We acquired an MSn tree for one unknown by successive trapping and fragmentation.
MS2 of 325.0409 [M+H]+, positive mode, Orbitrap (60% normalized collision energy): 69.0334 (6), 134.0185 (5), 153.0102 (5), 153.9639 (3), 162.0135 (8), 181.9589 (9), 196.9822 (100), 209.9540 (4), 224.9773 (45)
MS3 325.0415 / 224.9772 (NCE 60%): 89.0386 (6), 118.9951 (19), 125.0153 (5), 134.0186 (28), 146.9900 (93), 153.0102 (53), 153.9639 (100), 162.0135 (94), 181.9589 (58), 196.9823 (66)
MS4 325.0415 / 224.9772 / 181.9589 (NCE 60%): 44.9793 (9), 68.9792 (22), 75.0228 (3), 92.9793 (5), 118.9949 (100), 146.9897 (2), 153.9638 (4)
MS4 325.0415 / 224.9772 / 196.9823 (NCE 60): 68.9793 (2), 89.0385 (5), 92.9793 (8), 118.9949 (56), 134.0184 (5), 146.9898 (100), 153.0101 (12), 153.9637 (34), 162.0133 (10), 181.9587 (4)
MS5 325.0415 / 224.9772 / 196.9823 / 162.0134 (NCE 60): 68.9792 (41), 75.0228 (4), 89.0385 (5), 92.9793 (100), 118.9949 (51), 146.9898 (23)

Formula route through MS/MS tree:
C14H14ClN2O3S+, minus C4H8N2O gives C10H6ClO2S+, minus C2H3O gives C8H3ClOS+
C14H14ClN2O3S+, minus C4H8N2O gives C10H6ClO2S+, minus CO gives C9H6ClOS+, minus Cl gives C9H6OS+
Q: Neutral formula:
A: C14H13ClN2O3S
Q: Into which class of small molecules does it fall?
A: Organoheterocyclic compounds > Benzothiophenes > 1-benzothiophenes
Q: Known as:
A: 3-chloro-N'-(cyclopropylcarbonyl)-6-methoxy-1-benzothiophene-2-carbohydrazide
Q: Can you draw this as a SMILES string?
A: COc1ccc2c(Cl)c(C(=O)NNC(=O)C3CC3)sc2c1
